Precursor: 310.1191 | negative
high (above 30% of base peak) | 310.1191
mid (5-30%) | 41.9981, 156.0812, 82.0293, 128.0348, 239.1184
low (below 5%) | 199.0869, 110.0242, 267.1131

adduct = [M-H]-
candidate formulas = C14H21ClF3NO (0.0 ppm), C9H21N5O5S (+0.1 ppm), C17H17N3O3 (-2.0 ppm), C8H19FN7O3P (-2.3 ppm), C10H22FN5OS2 (+4.5 ppm); 19 CHNOPSFCl formulas within 5 ppm
formula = C17H17N3O3
fragments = 239.1184 C15H15N2O-, 156.0812 C11H10N-, 82.0293 C4H4NO-, 41.9981 CNO-
diagnostic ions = 41.9981 = cyanate
groups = amide; imide; benzene ring; pyridine
smiles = N(C(=O)c1cc(C)nc2ccc(C)cc12)C1CCC(=O)NC1=O
instrument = Orbitrap ID-X
collision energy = stepped or merged NCE 20/30/45/60
